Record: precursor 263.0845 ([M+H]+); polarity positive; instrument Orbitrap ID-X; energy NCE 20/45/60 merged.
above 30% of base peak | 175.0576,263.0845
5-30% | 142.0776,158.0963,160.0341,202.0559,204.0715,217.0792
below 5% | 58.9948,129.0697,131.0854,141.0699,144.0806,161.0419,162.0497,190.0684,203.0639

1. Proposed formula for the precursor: C13H15N2O2S+
2. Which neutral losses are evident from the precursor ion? CH2O2 (formic acid (or H2O + CO)) to 217.0792
3. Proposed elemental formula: C13H14N2O2S
4. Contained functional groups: carboxylic acid; aniline nitrogen; benzene ring; thiazole
5. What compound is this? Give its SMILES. Cc1ccc(-c2nc(N)sc2CC(=O)O)cc1C
